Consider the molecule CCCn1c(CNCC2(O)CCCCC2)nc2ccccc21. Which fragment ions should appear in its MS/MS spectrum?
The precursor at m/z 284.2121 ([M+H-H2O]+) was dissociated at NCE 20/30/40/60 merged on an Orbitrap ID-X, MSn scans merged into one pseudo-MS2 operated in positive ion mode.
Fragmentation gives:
```text
- [92.0494,17%]
- [131.0603,14%]
- [132.0682,18%]
- [133.0760,17%]
- [145.0760,19%]
- [173.1074,100%]
- [284.2123,30%]
```
